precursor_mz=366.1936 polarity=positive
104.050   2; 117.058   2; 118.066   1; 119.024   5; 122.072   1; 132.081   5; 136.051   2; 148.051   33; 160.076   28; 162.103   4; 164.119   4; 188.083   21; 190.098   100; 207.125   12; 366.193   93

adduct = [M+H]+
formula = C20H23N5O2
smiles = O=C(Nc1ccc(N2CCCC2)nc1)NC1CC(=O)N(c2ccccc2)C1
instrument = Bruker timsTOF Pro 2
collision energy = 20/40/60 eV combined
ccs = 194.9
